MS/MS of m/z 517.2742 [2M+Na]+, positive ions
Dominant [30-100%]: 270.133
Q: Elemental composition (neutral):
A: C12H17N5O
Q: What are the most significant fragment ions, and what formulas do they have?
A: 270.133 C12H17N5NaO+
Q: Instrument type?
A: Bruker timsTOF Pro 2
Q: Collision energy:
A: 20 eV
Q: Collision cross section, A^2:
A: 235.7
